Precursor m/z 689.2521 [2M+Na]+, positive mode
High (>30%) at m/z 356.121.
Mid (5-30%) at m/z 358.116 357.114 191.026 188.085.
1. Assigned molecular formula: C17H20FN3OS
2. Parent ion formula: C34H40F2N6NaO2S2+
3. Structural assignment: Cc1nc(C(C)NC(=O)N(Cc2ccccc2F)C2CC2)cs1
4. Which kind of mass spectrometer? Bruker timsTOF Pro 2
5. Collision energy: 60 eV
6. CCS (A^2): 248.9
